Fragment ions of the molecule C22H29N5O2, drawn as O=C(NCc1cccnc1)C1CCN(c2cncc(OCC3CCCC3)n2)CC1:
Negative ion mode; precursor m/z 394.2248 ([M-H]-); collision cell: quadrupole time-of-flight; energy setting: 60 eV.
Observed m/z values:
intense (> 30 %): 109.0286
moderate (5–30 %): 192.1134 [C10H14N3O-], 136.0527 [C6H6N3O-], 122.0368 [C5H4N3O-]
faint (≤ 5 %): 193.1241, 134.0352 [C6H4N3O-], 82.0173, 78.0346 [C5H4N-]
CCS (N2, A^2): 210.3
